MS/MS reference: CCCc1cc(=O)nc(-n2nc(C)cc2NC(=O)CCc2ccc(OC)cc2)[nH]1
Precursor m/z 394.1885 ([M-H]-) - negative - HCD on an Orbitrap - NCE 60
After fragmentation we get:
Big peaks (30-100%): m/z 152.0820; 191.0928
Mid-size peaks (5-30%): m/z 96.0561; 110.0603; 153.0659; 170.0238; 198.0187; 205.1082; 232.1192
Small peaks (0-5%): m/z 137.0715
